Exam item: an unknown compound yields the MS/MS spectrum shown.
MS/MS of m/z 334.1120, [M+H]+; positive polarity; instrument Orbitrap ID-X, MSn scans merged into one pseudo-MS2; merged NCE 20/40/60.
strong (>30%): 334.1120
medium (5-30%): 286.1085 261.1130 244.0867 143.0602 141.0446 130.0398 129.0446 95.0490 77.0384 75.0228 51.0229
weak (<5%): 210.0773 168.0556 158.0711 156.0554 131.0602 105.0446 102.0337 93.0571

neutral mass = 333.1048
precursor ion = C18H16N5S+
fragments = 286.1085 C17H12N5+, 77.0384 C6H5+, 75.0228 C6H3+
neutral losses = CH4S (methanethiol) to 286.1085
diagnostic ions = 77.0384 = phenyl
formula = C18H15N5S
rdbe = 14
groups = aniline nitrogen, thioether, benzene ring, pyrazole, pyrimidine
smiles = c1(SC)nc(Nc2ccccc2)c2cnn(-c3ccccc3)c2n1
